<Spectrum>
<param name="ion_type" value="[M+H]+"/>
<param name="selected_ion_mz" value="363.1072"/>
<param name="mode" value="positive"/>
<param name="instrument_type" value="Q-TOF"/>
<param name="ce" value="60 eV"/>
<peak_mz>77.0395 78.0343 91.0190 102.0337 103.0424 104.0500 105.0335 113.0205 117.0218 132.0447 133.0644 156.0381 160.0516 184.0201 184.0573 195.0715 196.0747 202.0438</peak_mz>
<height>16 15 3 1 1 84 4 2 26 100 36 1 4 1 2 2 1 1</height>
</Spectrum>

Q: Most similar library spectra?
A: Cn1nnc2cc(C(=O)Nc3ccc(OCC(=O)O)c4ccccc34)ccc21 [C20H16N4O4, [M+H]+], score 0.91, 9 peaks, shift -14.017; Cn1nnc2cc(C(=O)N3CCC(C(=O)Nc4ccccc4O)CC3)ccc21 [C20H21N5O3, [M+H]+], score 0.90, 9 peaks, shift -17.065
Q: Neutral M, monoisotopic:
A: 362.0991
Q: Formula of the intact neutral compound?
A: C17H13F3N4O2
Q: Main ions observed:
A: 132.0447 C8H6NO+; 105.0335 C7H5O+; 104.0500 C7H6N+
Q: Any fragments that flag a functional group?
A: 105.0335 = benzoyl
Q: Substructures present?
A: amide, benzene ring, trifluoromethyl
Q: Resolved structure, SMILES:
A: Cn1nnc2cc(C(=O)N3CCOc4ccc(C(F)(F)F)cc43)ccc21
